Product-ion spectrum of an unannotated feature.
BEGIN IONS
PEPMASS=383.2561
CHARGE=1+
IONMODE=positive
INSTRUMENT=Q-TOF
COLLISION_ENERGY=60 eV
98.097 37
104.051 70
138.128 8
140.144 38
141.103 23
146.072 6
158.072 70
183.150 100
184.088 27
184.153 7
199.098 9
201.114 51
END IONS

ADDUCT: [M+H]+
FORMULA: C21H30N6O
RDBE: 10
GROUPS: tertiary amine, urea, benzene ring, piperidine
SMILES: C1CN(CCC)CCC1CNC(=O)N1CCn2c(nnc2-c2ccccc2)C1
